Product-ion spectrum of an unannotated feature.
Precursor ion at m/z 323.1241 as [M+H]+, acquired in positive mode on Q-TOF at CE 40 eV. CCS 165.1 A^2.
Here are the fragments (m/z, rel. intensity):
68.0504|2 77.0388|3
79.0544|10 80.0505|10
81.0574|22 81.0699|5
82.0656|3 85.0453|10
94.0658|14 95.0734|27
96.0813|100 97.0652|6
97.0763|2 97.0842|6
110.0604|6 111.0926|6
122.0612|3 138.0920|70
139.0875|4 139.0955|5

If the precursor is [M+H]+, then M = 323.1241 - 1.0073 = 322.1168 Da.
Even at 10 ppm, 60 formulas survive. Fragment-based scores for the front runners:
C13H20F2N2O3S +1.7 ppm, 98%
C9H19FN8S2 +3.1 ppm, 98%
C11H17F3N6S -6.0 ppm, 98%
The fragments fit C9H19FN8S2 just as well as C13H20F2N2O3S, but the true formula is C13H20F2N2O3S (+1.7 ppm, RDBE 4).
MS2 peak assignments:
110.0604 C6H8NO+, loss of C7H13F2NO2S
96.0813 C6H10N+, loss of C7H11F2NO3S
95.0734 C6H9N+, loss of C7H12F2NO3S
85.0453 C5H6F+, loss of C8H15FN2O3S
81.0574 C5H7N+, loss of C8H14F2NO3S
For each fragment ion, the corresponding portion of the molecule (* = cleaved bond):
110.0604 *Cc1c(C)noc1C
Candidate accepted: Cc1noc(C)c1CC(C)NS(=O)(=O)CC1CCC1(F)F, C13H20F2N2O3S.
Configuration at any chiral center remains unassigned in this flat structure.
